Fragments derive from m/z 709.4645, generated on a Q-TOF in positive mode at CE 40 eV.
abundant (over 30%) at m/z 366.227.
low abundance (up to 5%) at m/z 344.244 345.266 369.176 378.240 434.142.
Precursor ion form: [2M+Na]+. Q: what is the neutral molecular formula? C19H29N5O.
